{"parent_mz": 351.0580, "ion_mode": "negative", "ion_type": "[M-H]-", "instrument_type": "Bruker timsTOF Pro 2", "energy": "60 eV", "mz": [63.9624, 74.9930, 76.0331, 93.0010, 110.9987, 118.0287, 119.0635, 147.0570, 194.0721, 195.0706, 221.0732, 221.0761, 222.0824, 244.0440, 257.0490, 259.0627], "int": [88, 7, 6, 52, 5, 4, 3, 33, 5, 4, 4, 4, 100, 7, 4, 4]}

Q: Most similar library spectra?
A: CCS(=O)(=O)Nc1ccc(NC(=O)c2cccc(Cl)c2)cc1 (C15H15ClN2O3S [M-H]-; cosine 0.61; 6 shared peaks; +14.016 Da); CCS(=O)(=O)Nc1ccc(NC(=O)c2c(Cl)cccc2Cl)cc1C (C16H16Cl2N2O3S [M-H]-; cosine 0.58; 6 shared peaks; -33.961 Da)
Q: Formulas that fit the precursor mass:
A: C16H17ClN2O3S (+1.2 ppm), C16H17ClF4S (-6.5 ppm), C15H14F2N4S2 (+7.0 ppm); 138 CHNOPSFCl formulas within 10 ppm
Q: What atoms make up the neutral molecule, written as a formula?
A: C16H17ClN2O3S
Q: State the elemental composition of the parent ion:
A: C16H16ClN2O3S-
Q: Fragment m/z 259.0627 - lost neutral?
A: C2H4O2S
Q: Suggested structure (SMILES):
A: CCS(=O)(=O)Nc1ccc(NC(=O)c2ccc(Cl)cc2)cc1C
